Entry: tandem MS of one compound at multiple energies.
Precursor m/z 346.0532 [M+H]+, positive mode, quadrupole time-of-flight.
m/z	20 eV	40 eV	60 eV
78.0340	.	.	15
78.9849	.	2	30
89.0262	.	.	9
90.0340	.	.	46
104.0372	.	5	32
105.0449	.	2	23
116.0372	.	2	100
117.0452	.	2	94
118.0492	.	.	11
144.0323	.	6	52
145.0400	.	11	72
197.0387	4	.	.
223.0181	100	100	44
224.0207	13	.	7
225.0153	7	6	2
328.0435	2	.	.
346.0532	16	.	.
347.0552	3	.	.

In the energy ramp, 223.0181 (C9H7N2O3S+) starts as the base peak and 116.0372 (C7H4N2+) ends as it.
fragments: 223.0181 C9H7N2O3S+, 145.0400 C8H5N2O+, 117.0452 C7H5N2+, 116.0372 C7H4N2+, 78.9849 CH3O2S+
formula: C12H15N3O5S2
smiles: CS(=O)(=O)CCNC(=O)c1nc(S(C)(=O)=O)n2ccccc12
